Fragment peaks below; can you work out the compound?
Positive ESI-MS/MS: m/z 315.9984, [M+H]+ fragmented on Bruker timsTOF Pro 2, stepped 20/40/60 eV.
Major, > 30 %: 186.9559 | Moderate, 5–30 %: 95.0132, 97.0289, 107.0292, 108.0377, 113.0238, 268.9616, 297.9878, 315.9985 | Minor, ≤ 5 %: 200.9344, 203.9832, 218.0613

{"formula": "C12H11BrFNO3", "smiles": "O=C(O)C1(C(=O)NCc2cc(F)ccc2Br)CC1"}
